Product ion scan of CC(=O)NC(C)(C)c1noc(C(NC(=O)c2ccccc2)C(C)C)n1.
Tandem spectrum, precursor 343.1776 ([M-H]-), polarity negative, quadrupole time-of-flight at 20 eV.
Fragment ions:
LARGE:
217.098 120.046 343.177
MEDIUM:
244.108 202.088 244.115 190.087
SMALL:
174.091 222.123 139.086
